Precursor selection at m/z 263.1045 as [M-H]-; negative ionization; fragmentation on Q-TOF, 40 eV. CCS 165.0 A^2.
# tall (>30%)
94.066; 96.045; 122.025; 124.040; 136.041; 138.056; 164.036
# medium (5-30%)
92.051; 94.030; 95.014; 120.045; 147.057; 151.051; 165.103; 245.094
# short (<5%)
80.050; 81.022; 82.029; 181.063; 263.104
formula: C13H16N2O4
name: 2-(4-hydroxy-6-methyl-2-oxo-1,2-dihydropyridin-1-yl)-N-[(1R,5S,6R)-3-oxabicyclo[3.1.0]hexan-6-yl]acetamide
smiles: Cc1cc(O)cc(=O)n1CC(=O)NC1C2COCC21
